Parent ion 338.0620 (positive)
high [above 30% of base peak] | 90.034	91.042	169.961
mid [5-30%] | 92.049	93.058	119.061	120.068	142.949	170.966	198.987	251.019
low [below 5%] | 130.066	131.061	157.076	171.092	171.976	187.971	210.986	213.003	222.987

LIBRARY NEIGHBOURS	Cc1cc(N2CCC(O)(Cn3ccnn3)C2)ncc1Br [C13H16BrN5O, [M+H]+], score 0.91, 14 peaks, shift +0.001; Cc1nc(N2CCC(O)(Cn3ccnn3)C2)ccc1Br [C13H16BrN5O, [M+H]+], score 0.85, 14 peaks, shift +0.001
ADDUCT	[M+H]+
NEUTRAL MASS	337.0538
FORMULA	C13H16BrN5O
SMILES	Cc1cc(Br)cnc1N1CCC(O)(Cn2ccnn2)C1
INSTRUMENT	Bruker timsTOF Pro 2
COLLISION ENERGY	60 eV
CCS	163.6
